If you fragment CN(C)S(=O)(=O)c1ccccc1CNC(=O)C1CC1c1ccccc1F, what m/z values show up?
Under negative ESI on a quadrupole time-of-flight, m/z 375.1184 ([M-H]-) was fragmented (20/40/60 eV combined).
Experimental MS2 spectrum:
mz Abund annotation
375.1177 100 C19H20FN2O3S-
333.0832 15 C17H16FNO3S-
268.1191 27
268.1159 32
222.0227 8 C10H8NO3S-
117.0474 12
116.0240 10
108.0111 10
Collision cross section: 189.3
